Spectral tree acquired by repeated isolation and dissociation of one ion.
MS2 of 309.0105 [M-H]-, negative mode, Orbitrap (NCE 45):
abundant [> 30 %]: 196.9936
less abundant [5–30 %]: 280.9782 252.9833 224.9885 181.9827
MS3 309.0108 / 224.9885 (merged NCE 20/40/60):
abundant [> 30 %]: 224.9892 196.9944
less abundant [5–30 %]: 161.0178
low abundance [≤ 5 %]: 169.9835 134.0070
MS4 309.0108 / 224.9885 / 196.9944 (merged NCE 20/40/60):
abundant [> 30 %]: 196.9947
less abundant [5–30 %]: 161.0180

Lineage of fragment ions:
C13H10ClN2O3S-, minus C4H4O2 gives C9H6ClN2OS-, minus CO gives C8H6ClN2S-
Q: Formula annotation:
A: C13H11ClN2O3S
Q: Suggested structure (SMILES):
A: C(=O)(Nc1nc2c(C)ccc(Cl)c2s1)C1=COCCO1
